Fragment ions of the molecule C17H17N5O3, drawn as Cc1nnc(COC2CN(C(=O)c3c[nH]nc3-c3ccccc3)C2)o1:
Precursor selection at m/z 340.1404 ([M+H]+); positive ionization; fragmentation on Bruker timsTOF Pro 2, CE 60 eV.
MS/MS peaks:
77.039:18[C6H5+] 89.039:8 115.054:11 116.050:35 128.050:5[C9H6N+] 130.029:6 144.045:65 171.055:100[C10H7N2O+]
Ion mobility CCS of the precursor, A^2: 175.2
